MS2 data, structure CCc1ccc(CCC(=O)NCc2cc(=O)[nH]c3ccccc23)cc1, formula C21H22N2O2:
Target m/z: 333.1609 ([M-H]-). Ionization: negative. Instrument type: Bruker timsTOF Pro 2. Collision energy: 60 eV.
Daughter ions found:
173.0718: 1.00 <C10H9N2O->
116.0494: 0.38 <C8H6N->
144.0458: 0.35 <C9H6NO->
171.0562: 0.35 <C10H7N2O->
130.0544: 0.28
146.0617: 0.26 <C9H8NO->
131.0376: 0.16
157.0539: 0.09 <C10H7NO->
83.0502: 0.06
132.0470: 0.06
170.0589: 0.04
298.1158: 0.03
143.0601: 0.03 <C9H7N2->
Collision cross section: 190.5
